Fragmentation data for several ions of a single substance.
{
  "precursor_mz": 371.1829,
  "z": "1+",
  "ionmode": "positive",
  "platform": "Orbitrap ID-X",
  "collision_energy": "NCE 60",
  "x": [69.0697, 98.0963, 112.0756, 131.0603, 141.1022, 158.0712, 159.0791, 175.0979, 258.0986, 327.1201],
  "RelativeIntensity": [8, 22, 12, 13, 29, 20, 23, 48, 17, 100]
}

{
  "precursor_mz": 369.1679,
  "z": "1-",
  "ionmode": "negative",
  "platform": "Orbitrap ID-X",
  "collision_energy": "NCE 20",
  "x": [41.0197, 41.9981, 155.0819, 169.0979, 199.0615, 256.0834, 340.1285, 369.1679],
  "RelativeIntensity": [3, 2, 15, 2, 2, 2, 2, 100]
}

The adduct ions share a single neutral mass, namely 370.1756 from 371.1829 as [M+H]+, 370.1752 from 369.1679 as [M-H]-.
Question: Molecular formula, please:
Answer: C18H22N6O3
Question: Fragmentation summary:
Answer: from the [M+H]+ precursor, 327.1201 C15H15N6O3+, 175.0979 C9H11N4+, 159.0791 C9H9N3+, 141.1022 C7H13N2O+, 98.0963 C6H12N+
Question: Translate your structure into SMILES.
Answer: CCC1(CC)NC(=O)N(CC(=O)NCc2ccnc(-n3ccnc3)c2)C1=O
